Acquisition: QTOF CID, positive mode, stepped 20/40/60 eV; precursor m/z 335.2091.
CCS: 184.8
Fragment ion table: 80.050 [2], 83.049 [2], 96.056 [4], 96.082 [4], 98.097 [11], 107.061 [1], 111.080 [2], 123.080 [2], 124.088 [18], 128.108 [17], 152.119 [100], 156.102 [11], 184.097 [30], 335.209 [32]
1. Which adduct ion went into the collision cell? [M+H]+
2. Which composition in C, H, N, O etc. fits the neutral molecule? C17H26N4O3
3. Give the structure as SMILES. C(=O)(CN1CCCCC(OC)C1=O)Nc1cc(C2CC2)n(CC)n1
